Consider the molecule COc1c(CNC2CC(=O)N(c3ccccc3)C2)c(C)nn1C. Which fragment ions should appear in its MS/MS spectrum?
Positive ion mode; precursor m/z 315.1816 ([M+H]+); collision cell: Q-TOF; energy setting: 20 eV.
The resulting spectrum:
127.0875[0.93]  139.0874[1.00]
147.0929[0.02]  160.0766[0.06]
174.0925[0.06]  189.1030[0.07]
315.1821[0.67]
